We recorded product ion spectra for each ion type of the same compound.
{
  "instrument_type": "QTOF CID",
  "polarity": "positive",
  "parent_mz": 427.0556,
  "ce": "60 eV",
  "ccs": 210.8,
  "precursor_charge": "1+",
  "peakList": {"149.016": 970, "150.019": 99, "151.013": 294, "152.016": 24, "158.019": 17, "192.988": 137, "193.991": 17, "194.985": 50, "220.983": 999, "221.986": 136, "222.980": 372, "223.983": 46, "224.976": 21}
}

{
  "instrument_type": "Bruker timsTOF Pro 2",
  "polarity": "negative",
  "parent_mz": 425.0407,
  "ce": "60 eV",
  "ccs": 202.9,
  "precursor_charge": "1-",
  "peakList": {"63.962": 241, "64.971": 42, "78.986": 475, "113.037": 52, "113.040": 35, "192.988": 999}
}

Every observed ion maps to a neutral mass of 426.0483 from 427.0556 as [M+H]+; 426.0480 from 425.0407 as [M-H]-.
Q: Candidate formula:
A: C18H19ClN2O4S2
Q: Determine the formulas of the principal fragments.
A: from the [M+H]+ precursor, 220.983 C11H6ClOS+, 192.988 C10H6ClS+
Q: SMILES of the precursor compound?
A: O=C(CCNC(=O)c1ccc(-c2ccc(Cl)cc2)s1)NC1CCS(=O)(=O)C1
